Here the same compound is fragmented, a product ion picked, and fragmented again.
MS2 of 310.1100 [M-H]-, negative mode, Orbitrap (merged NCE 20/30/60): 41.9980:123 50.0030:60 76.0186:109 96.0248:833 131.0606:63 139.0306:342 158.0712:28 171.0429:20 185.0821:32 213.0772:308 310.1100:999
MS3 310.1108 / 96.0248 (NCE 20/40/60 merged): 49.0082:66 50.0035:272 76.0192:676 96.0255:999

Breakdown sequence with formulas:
C16H13FN5O-, minus C11H10N4O gives C5H3FN-
FORMULA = C16H14FN5O
SMILES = Cn1cc(-c2ncccc2CNC(=O)c2cncc(F)c2)cn1
